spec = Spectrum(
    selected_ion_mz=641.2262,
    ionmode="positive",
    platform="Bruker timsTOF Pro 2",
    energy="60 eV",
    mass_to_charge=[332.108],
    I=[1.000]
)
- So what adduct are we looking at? [2M+Na]+
- Predicted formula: C16H17F2NO3
